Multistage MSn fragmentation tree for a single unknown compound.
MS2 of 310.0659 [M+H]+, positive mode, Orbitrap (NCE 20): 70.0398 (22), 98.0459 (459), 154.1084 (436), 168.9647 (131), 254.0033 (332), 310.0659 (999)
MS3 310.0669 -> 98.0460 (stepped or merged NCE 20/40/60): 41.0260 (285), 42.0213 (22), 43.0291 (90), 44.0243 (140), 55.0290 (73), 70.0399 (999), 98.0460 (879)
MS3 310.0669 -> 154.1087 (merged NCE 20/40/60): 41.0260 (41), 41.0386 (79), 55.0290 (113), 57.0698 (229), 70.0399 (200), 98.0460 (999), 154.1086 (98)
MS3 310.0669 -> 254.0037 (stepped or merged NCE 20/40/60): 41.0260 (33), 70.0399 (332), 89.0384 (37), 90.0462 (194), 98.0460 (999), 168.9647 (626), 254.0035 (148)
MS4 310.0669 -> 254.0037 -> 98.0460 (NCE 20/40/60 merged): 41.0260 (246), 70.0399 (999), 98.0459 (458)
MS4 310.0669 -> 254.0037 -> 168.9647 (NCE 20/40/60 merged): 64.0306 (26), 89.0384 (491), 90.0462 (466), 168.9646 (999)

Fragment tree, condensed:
C12H17BrN5+ -(C10H13Br)-> C2H4N5+
C12H17BrN5+ -(C6H5Br)-> C6H12N5+
C12H17BrN5+ -(C4H8)-> C8H9BrN5+ -(C6H5Br)-> C2H4N5+
C12H17BrN5+ -(C4H8)-> C8H9BrN5+ -(CH3N5)-> C7H6Br+
- What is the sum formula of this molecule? C12H16BrN5
- SMILES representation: n1nc(NCc2ccc(Br)cc2)nn1CCCC
